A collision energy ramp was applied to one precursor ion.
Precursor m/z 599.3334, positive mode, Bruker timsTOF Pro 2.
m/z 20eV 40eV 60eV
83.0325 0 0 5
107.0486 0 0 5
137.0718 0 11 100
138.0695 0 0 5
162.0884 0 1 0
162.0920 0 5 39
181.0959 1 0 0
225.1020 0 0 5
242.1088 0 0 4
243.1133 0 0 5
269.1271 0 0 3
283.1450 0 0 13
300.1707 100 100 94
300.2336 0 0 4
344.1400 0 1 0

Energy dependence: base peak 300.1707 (C17H22N3O2+) at low CE -> 137.0718 (C7H9N2O+) at high CE.
1. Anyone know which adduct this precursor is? [2M+H]+
2. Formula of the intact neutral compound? C17H21N3O2
3. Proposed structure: CCc1nn(C)cc1C(=O)N1CC(C)Oc2cc(C)ccc21
